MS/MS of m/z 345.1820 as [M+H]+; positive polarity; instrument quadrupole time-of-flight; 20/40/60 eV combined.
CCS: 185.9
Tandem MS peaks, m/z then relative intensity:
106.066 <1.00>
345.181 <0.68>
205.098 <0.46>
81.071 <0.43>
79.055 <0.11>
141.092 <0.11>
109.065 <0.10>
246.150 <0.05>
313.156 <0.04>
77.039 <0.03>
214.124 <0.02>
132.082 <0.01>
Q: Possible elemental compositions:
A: C18H29ClO4 (-2.1 ppm), C17H29FN2S2 (-2.6 ppm), C19H24N2O4 (+3.2 ppm), C11H29ClN6O2S (-4.1 ppm); 52 CHNOPSFCl formulas within 10 ppm
Q: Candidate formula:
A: C19H24N2O4
Q: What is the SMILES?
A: COC(=O)C1CCC(Nc2ccc(CC3CC(=O)NC3=O)cc2)CC1
